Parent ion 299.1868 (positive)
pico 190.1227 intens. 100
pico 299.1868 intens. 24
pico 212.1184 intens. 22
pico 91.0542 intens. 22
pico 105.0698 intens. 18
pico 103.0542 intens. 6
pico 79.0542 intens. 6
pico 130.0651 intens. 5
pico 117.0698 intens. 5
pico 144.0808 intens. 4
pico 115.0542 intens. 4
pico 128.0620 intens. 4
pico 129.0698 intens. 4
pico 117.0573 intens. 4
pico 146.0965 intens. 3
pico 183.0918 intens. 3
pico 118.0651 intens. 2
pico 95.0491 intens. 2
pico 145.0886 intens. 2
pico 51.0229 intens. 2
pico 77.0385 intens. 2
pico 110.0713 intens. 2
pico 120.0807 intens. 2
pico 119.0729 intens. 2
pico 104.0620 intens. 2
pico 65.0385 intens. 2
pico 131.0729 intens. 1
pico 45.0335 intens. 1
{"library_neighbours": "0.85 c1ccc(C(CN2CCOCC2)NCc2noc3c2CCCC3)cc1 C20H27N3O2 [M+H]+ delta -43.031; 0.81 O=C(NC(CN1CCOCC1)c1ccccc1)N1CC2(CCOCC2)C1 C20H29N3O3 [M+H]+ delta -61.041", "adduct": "[M+H]+", "candidate_formulas": "C9H24ClFN8 (-0.4 ppm), C17H22N4O (+0.5 ppm), C13H27FO6 (+1.2 ppm), C17H30S2 (+2.1 ppm); 7 CHNOPSFCl formulas within 5 ppm", "formula": "C17H22N4O", "fragments": "212.1184 C13H14N3+; 190.1227 C12H16NO+; 91.0542 C7H7+", "diagnostic_ions": "91.0542 = benzyl/tropylium", "rdbe": "9", "smiles": "C(C(Nc1cc(C)ncn1)c1ccccc1)N1CCOCC1", "instrument": "Orbitrap ID-X, MSn scans merged into one pseudo-MS2", "collision_energy": "stepped or merged NCE 15/20/30/40/60"}
